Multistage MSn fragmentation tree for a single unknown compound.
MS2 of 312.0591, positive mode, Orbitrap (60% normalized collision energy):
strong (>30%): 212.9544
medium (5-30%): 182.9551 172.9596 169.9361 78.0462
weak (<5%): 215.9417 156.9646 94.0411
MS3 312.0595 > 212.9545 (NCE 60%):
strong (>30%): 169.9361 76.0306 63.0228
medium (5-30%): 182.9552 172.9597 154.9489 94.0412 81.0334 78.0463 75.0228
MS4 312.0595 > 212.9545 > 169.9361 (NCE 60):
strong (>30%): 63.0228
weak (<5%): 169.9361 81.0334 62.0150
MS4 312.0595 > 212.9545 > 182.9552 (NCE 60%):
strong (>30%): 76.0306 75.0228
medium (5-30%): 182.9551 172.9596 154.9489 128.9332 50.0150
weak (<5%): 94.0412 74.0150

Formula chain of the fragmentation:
C14H19BrNO2+ -(C6H13N)-> C8H6BrO2+ -(C2H3O)-> C6H3BrO+
Question: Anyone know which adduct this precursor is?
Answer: [M+H]+
Question: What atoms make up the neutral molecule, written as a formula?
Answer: C14H18BrNO2
Question: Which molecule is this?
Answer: azepan-1-yl(5-bromo-2-methoxyphenyl)methanone
Question: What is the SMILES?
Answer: COc1ccc(Br)cc1C(=O)N1CCCCCC1
